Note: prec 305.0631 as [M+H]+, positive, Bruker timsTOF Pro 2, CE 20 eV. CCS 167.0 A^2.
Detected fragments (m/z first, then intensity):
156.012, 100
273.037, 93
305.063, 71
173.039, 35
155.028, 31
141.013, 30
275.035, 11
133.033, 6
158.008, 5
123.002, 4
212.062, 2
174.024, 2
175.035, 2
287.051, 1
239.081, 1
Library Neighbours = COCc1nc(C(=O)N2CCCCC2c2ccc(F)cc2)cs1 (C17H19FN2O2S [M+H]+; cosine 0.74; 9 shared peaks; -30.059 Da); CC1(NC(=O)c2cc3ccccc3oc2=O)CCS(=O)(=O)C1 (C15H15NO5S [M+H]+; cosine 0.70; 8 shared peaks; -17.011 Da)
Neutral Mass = 304.0551
Candidate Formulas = C11H20Cl2FO2P (-1.2 ppm), C11H16N2O4S2 (+2.2 ppm), C9H5FN10O2 (-7.5 ppm); 70 CHNOPSFCl formulas within 10 ppm
Formula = C11H16N2O4S2
Fragments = 273.037 C10H13N2O3S2+, 173.039 C6H9N2O2S+, 156.012 C6H6NO2S+, 155.028 C6H7N2OS+, 141.013 C5H5N2OS+, 133.033 C5H9O2S+, 123.002 C5H3N2S+
Smiles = COCc1nc(C(=O)NC2(C)CCS(=O)(=O)C2)cs1
